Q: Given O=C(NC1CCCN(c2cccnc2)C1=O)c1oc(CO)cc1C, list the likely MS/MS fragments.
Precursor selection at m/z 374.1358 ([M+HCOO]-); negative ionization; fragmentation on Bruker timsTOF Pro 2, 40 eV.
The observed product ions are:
[80.0496, 0.428] [C5H6N-];
[93.0465, 0.854] [C5H5N2-];
[108.0447, 0.207] [C6H6NO-];
[111.0449, 0.404] [C6H7O2-];
[119.0618, 0.211] [C7H7N2-];
[122.0363, 0.191];
[148.0758, 0.377] [C9H10NO-];
[160.0890, 0.249] [C9H10N3-];
[188.0461, 1.000] [C9H6N3O2-];
[216.0788, 0.254] [C11H10N3O2-];
[298.1194, 0.857] [C16H16N3O3-];
[328.1281, 0.535]
Collision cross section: 189.1
